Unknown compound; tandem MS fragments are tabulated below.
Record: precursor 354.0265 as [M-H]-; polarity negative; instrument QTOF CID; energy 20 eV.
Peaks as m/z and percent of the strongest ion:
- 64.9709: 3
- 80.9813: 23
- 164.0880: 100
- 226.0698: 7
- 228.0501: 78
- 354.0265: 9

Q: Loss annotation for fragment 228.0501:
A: C5H2O2S
Q: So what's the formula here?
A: C15H14FNO4S2
Q: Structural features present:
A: carboxylic acid; aniline nitrogen; sulfonamide; benzene ring; thiophene; aryl fluoride
Q: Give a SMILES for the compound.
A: Cc1cc(F)c2c(c1)CCCN2S(=O)(=O)c1cc(C(=O)O)cs1
